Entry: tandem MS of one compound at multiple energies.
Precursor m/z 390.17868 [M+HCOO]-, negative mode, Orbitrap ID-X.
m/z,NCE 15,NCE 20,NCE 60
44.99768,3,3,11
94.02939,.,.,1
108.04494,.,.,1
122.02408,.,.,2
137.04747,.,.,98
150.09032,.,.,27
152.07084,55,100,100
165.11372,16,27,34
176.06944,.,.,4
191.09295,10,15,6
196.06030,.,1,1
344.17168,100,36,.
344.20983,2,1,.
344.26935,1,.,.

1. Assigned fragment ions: 344.17168 C17H22N5O3-
2. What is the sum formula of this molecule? C17H23N5O3
3. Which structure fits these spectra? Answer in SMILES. COc1cc(NC(=O)Nc2c(C)nc(N(C)C)nc2C)cc(OC)c1
